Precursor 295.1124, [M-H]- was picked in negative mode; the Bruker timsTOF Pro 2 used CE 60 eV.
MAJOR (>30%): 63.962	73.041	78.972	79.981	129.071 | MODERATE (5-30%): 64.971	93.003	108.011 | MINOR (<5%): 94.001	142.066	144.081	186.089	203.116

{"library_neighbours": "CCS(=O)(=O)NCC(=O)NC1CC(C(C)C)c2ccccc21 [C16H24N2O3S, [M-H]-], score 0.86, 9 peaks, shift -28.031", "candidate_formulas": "C14H20N2O3S (+0.7 ppm), C9H15F3N6O2 (-4.0 ppm), C15H21O4P (+6.5 ppm); 35 CHNOPSFCl formulas within 10 ppm", "formula": "C14H20N2O3S", "precursor_ion": "C14H19N2O3S-", "smiles": "C(C)S(=O)(=O)NCC(=O)NC1CCc2c(C)cccc21", "name": "2-ethanesulfonamido-N-(4-methyl-2,3-dihydro-1H-inden-1-yl)acetamide"}
